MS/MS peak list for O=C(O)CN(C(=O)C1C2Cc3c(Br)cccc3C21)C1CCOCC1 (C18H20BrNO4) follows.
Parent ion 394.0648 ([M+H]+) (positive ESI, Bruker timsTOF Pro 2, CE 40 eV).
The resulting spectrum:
88.040:6.0|128.063:83.6|156.057:100.0|160.097:8.4|192.964:3.2|206.981:26.4|234.975:38.2
